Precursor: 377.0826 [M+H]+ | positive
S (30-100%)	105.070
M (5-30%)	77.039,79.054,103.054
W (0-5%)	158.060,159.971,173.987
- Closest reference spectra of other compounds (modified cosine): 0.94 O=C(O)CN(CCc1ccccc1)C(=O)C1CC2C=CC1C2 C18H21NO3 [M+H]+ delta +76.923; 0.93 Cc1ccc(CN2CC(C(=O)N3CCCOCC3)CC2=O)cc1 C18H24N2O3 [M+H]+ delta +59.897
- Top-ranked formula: C19H18Cl2N2O2
- Which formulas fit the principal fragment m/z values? 105.070 C8H9+; 103.054 C8H7+; 79.054 C6H7+; 77.039 C6H5+
- Canonical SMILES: Cc1ccc(CN2CC(C(=O)Nc3ccc(Cl)cc3Cl)CC2=O)cc1
- Which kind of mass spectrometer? Bruker timsTOF Pro 2
- Collision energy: 60 eV
- CCS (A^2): 191.9
